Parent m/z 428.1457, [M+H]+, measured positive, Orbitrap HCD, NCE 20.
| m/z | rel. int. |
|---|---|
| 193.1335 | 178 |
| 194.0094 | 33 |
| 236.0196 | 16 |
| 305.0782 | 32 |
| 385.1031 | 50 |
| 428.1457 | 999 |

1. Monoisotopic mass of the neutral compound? 427.1388
2. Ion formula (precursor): C22H26N3O2S2+
3. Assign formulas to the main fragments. 385.1031 C20H21N2O2S2+, 305.0782 C15H17N2OS2+, 194.0094 C9H8NS2+, 193.1335 C11H17N2O+
4. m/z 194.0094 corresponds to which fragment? C9H8NS2+
5. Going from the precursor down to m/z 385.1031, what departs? C2H5N
6. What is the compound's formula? C22H25N3O2S2
7. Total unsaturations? 12
8. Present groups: amide; methoxy; aniline nitrogen; benzene ring; piperazine; thiophene; thiazole
9. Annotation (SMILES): COc1ccccc1N1CCN(C(=O)CCc2sc(C)nc2-c2cccs2)CC1
